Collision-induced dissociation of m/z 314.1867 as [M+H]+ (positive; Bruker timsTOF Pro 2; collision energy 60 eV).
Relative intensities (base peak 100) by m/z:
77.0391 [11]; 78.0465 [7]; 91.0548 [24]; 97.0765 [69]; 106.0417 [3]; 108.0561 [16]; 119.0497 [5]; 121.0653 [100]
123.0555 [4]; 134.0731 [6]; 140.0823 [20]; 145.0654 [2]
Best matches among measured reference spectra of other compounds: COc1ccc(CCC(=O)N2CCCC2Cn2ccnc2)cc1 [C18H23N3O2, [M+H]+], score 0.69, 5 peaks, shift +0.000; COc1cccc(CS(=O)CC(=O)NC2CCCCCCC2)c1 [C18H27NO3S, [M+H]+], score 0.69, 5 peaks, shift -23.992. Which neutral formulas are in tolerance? C18H23N3O2 (+1.3 ppm), C13H26F3N3S (-1.7 ppm), C17H28ClNO2 (-4.6 ppm), C11H28FN5S2 (+7.7 ppm); 26 CHNOPSFCl formulas within 10 ppm. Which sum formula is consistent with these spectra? C18H23N3O2. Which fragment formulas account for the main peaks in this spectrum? 121.0653 C8H9O+, 97.0765 C5H9N2+, 91.0548 C7H7+. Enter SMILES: COc1ccc(C(NC(=O)c2cnc(C)n2C)C2CCC2)cc1.
